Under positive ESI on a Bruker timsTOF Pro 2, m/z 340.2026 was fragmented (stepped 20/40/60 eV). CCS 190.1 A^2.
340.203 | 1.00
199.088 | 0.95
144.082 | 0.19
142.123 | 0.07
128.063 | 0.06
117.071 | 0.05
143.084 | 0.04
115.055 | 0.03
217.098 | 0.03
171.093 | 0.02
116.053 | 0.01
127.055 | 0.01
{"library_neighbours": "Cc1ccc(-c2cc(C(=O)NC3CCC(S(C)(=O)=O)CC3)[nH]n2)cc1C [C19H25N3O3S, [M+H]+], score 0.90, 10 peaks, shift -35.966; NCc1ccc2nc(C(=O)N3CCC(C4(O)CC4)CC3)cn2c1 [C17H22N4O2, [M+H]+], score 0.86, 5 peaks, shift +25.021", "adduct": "[M+H]+", "neutral_mass": "339.1947", "formula": "C20H25N3O2", "precursor_ion": "C20H26N3O2+", "smiles": "Cc1ccc(-c2cc(C(=O)N3CCC4(CCCOC4)C3)[nH]n2)cc1C"}
